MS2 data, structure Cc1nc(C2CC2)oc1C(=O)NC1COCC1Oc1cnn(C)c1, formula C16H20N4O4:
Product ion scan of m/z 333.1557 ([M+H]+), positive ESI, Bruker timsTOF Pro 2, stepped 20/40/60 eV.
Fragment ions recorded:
peaks = {
    94.066: (0.40, "C6H8N+"),
    111.056: (0.05, "C5H7N2O+"),
    120.045: (0.03, "C7H6NO+"),
    122.061: (0.52, "C7H8NO+"),
    124.076: (0.07, "C7H10NO+"),
    137.072: (0.16, "C7H9N2O+"),
    149.071: (0.06, "C8H9N2O+"),
    150.056: (0.87, "C8H8NO2+"),
    167.082: (0.37, "C8H11N2O2+"),
    219.114: (0.10, "C12H15N2O2+"),
    315.145: (0.07, "C16H19N4O3+"),
    333.156: (1.00, "C16H21N4O4+")
}
CCS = 179.5
